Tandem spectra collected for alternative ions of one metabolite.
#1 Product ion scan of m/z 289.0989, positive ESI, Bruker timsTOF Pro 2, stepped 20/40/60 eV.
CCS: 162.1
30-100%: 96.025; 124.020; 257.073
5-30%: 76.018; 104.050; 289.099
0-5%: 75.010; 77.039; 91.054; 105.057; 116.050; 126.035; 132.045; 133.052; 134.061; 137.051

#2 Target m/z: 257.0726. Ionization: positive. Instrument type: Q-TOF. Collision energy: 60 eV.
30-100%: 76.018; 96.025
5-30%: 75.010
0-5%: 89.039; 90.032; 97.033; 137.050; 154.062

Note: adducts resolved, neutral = 288.0916 from 289.0989 as [M+H]+, 288.0915 from 257.0726 as [M+H-CH3OH]+.
{"formula": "C15H13FN2O3", "fragments": "from the [M+H]+ precursor, 257.073 C14H10FN2O2+, 124.020 C6H3FNO+, 104.050 C7H6N+, 96.025 C5H3FN+, 76.018 C5H2N+", "smiles": "COC(=O)c1ccccc1N(C)C(=O)c1cncc(F)c1"}
